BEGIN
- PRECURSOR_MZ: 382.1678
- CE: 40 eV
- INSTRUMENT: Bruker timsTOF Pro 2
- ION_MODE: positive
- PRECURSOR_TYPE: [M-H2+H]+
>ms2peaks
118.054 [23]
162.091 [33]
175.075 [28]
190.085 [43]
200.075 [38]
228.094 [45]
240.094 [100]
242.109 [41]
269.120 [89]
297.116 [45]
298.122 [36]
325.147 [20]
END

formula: C20H22FN5O2
smiles: O=C1CN(c2ccc(NC(C(=O)NC3CC3)c3ccc(F)cc3)cn2)CCN1
